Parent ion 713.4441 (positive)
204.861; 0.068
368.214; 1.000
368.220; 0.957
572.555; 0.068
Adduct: [2M+Na]+
Formula: C17H27N7O
Instrument: Bruker timsTOF Pro 2
Collision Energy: 20 eV
Ccs: 264.7
